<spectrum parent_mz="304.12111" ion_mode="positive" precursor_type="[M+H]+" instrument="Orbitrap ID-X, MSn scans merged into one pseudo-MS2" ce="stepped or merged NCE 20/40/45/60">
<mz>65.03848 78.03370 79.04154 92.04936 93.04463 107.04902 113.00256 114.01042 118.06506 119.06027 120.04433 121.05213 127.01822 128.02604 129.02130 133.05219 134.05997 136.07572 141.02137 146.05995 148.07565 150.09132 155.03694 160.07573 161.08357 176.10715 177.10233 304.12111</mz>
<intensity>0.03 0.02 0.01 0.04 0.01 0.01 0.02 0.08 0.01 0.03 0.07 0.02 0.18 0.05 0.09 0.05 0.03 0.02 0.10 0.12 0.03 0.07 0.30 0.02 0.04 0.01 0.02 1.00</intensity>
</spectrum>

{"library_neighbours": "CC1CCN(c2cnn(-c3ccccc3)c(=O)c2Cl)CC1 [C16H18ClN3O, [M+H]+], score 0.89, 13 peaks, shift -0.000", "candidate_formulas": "C16H18ClN3O (0.0 ppm), C10H19F2NO7 (+2.9 ppm), C14H22FNOS2 (+3.8 ppm), C11H18ClF4N3 (+4.3 ppm), C10H22FNO6S (-4.5 ppm); 15 CHNOPSFCl formulas within 5 ppm", "formula": "C16H18ClN3O", "fragments": "155.03694 C7H8ClN2+; 146.05995 C9H8NO+; 141.02137 C6H6ClN2+; 129.02130 C5H6ClN2+; 114.01042 C5H5ClN+", "groups": "methoxy; aniline nitrogen; benzene ring; pyridine; piperazine; aryl chloride", "smiles": "COc1ccccc1N1CCN(c2ccncc2Cl)CC1"}
